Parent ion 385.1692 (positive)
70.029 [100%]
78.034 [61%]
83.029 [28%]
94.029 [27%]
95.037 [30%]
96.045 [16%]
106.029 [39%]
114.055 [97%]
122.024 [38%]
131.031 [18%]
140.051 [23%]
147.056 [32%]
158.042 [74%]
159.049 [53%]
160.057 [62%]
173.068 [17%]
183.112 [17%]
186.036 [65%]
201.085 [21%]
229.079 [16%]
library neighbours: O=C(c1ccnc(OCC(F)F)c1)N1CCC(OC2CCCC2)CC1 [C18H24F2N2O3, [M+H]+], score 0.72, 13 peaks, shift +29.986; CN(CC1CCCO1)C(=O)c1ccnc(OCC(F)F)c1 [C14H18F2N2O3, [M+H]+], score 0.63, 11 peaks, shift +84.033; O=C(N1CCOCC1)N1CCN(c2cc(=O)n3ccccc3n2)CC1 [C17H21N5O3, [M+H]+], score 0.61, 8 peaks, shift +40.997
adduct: [M+H]+
formula: C17H22F2N4O4
smiles: C(=O)(N1CCOCC1)N1CCN(C(=O)c2ccnc(OCC(F)F)c2)CC1
instrument: Bruker timsTOF Pro 2
collision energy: 60 eV
ccs: 185.7
